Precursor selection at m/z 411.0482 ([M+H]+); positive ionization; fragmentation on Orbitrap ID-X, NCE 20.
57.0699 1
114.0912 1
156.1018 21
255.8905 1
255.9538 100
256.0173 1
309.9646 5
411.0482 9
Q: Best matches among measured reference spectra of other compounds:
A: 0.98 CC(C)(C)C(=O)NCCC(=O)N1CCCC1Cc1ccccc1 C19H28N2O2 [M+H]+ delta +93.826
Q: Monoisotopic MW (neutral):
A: 410.0412
Q: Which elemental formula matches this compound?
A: C16H19BrN4O2S
Q: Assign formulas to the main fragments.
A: 309.9646 C11H9BrN3OS+; 255.9538 C8H7BrN3S+; 156.1018 C8H14NO2+
Q: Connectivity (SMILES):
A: Brc1ccc(-c2csc(NC(=O)CCNC(=O)C(C)(C)C)n2)nc1
